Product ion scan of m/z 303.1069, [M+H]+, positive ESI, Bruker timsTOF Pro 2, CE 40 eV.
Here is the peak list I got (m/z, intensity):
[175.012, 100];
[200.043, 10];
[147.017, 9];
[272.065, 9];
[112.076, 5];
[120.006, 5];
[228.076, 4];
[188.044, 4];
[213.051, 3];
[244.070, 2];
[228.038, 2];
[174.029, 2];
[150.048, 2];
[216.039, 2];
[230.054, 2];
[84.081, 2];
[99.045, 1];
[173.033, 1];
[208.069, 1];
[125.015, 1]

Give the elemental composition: C12H13F3N4O2
What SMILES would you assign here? CN1CC(NC(=O)c2cnc(C(F)(F)F)nc2)CCC1=O
Compound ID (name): N-(1-methyl-6-oxopiperidin-3-yl)-2-(trifluoromethyl)pyrimidine-5-carboxamide
